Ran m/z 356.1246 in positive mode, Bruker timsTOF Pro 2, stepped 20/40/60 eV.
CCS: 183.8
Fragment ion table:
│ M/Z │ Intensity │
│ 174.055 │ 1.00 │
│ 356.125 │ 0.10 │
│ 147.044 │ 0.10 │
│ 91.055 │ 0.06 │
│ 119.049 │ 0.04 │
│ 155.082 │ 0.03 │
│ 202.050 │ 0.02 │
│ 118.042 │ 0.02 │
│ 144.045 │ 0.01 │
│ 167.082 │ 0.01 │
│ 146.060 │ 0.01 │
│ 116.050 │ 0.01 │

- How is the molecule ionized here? [M+H]+
- Assigned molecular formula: C18H17N3O5
- In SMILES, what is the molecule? Cc1ccc2c(c1)C(=O)N(CC(=O)N1CC3C(=O)N(C)C(=O)C3C1)C2=O
